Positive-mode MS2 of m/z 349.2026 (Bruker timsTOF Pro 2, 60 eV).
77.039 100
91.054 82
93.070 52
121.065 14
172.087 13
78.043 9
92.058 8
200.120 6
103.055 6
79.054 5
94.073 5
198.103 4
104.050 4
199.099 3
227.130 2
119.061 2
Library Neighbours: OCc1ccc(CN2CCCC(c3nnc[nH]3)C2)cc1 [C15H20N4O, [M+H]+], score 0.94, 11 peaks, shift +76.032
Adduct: [M+H]+
Formula: C21H24N4O
Fragments: 200.120 C12H14N3+; 172.087 C10H10N3+; 121.065 C8H9O+; 103.055 C8H7+; 93.070 C7H9+; 91.054 C7H7+; 79.054 C6H7+; 77.039 C6H5+
Groups: alcohol; tertiary amine; benzene ring; piperidine
Smiles: OCc1ccc(CN2CCCC(c3n[nH]c(-c4ccccc4)n3)C2)cc1
